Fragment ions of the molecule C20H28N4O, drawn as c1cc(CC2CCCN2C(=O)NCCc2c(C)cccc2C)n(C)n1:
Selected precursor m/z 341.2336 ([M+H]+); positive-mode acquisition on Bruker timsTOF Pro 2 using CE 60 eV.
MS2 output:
70.0657 (100), 97.0764 (43), 95.0608 (26), 133.1016 (20), 105.0702 (16), 131.0860 (13), 123.0558 (11), 91.0547 (8), 121.0764 (7), 192.1134 (7), 115.0544 (5), 117.0704 (4), 94.0655 (4), 68.0497 (4), 118.0778 (3), 133.0764 (3)
Collision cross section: 174.2
